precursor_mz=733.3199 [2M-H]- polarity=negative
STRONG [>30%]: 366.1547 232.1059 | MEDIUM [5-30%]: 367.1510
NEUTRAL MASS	367.1620
FORMULA	C17H20F3N5O
INSTRUMENT	Bruker timsTOF Pro 2
COLLISION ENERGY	40 eV
CCS	258.1
